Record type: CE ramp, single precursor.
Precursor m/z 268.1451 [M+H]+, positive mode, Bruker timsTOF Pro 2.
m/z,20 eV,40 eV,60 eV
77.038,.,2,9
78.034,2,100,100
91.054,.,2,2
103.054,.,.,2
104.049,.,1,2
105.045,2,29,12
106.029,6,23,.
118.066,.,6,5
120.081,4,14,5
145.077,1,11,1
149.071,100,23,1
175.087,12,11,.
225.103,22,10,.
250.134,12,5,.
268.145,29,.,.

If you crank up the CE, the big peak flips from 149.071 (C8H9N2O+) to 78.034 (C5H4N+).
Which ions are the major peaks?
250.134 C16H16N3+; 225.103 C14H13N2O+; 175.087 C10H11N2O+; 149.071 C8H9N2O+; 145.077 C9H9N2+; 120.081 C8H10N+; 106.029 C6H4NO+; 105.045 C6H5N2+
What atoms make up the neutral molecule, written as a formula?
C16H17N3O
Predicted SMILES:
O=C(c1ccccn1)N1CCN(c2ccccc2)CC1
